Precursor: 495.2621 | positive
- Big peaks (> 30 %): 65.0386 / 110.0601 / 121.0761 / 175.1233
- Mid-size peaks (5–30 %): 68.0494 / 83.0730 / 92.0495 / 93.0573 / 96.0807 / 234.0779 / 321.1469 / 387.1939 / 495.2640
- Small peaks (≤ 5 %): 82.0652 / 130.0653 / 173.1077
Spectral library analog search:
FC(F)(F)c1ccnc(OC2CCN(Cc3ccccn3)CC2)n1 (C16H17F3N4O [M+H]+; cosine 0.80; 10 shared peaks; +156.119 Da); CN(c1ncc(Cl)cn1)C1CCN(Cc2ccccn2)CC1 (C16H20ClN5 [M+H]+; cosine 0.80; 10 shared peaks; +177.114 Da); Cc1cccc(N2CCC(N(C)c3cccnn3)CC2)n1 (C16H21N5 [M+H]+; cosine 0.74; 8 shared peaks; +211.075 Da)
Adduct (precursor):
[M+H]+
What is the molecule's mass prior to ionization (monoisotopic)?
494.2543
Formulas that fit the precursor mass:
C17H41ClF2N8S2 (-0.8 ppm), C28H30N8O (+1.1 ppm), C14H33F3N10O6 (+2.3 ppm), C20H39F5N4S2 (+2.4 ppm); 100 CHNOPSFCl formulas within 5 ppm
Which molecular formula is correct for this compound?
C28H30N8O
Can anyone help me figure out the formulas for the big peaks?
175.1233 C11H15N2+, 121.0761 C7H9N2+, 65.0386 C5H5+
What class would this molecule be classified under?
Indoles
Translate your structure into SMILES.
c1(-c2nc(N3CCOCC3)c3cnn(C4CCN(Cc5cccnc5)CC4)c3n2)ccc2[nH]ccc2c1
Which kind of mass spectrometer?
Orbitrap ID-X, MSn scans merged into one pseudo-MS2
Collision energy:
merged NCE 20/40/45/60
